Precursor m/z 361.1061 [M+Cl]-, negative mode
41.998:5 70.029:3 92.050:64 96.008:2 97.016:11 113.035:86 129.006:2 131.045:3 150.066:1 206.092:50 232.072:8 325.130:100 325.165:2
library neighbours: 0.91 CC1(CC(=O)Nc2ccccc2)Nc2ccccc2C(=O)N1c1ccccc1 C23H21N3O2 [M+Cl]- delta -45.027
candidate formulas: C10H15FN10O2 (+1.1 ppm), C10H23FN6OS2 (+2.5 ppm), C17H18N4O3 (-3.7 ppm), C9H20ClFN8O2 (-4.5 ppm); 25 CHNOPSFCl formulas within 5 ppm
formula: C17H18N4O3
fragments: 325.130 C17H17N4O3-, 232.072 C11H10N3O3-, 206.092 C10H12N3O2-, 113.035 C4H5N2O2-, 92.050 C6H6N-, 41.998 CNO-
neutral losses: ClH (hydrogen chloride) to 325.130
rdbe: 11
smiles: O=C(CCC(=O)Nc1ccccc1)NNC(=O)Nc1ccccc1
name: 2-(4-anilino-4-oxobutanoyl)-N-phenylhydrazinecarboxamide
instrument: Orbitrap ID-X
collision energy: stepped or merged NCE 15/20/60
